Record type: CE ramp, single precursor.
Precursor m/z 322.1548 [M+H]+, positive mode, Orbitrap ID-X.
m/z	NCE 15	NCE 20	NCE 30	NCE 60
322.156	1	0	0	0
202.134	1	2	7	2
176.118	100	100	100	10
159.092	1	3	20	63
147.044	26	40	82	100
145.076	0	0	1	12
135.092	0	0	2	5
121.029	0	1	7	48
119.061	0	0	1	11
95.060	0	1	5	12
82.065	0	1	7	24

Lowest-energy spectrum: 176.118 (C10H14N3+) on top. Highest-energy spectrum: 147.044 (C9H7O2+) on top.
FRAGMENTS	176.118 C10H14N3+, 159.092 C10H11N2+, 147.044 C9H7O2+, 145.076 C9H9N2+, 121.029 C7H5O2+, 119.061 C7H7N2+, 95.060 C5H7N2+, 82.065 C5H8N+
FORMULA	C19H19N3O2
SMILES	O=C(C=CN1CC2CC1CN2c1ccccn1)c1ccccc1O
